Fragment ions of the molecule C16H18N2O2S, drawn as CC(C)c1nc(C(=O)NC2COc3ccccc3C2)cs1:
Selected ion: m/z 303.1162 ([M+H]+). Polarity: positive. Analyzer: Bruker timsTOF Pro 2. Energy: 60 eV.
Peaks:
major, above 30% of base peak: 77.0395, 79.0550, 83.9909, 103.0549, 105.0705, 126.0379, 154.0334. moderate, 5-30%: 82.0659, 84.9752, 107.0498, 115.0545.
